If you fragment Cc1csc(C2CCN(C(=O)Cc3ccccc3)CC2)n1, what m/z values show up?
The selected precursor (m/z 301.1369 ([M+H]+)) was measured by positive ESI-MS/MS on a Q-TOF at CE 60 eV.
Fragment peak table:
big peaks, 30-100%: m/z 91.0550
mid-size peaks, 5-30%: m/z 166.0694,100.0224,82.0655,138.0380,137.0304,151.0456,150.0380
Collision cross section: 163.0
